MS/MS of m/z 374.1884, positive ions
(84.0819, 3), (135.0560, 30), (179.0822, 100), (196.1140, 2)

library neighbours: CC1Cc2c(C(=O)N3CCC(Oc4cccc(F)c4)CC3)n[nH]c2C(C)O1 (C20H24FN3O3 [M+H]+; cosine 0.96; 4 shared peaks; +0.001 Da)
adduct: [M+H]+
candidate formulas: C17H25F2N3O4 (-0.5 ppm), C21H28NO3P (+1.2 ppm), C20H24FN3O3 (+2.6 ppm), C15H33ClFN3S2 (+6.1 ppm); 67 CHNOPSFCl formulas within 10 ppm
formula: C20H24FN3O3
groups: amide, benzene ring, piperidine, pyrazole, aryl fluoride
smiles: CC1Cc2c(C(=O)N3CCC(Oc4ccc(F)cc4)CC3)n[nH]c2C(C)O1
instrument: Bruker timsTOF Pro 2
collision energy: 40 eV
ccs: 194.9
